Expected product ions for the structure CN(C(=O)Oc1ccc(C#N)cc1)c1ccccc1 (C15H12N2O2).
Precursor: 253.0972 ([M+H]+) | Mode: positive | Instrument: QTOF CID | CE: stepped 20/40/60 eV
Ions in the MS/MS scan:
77.0386(44)
79.0542(6)
91.0422(2)
93.0347(3)
106.0655(64)
119.0363(3)
134.0608(100)
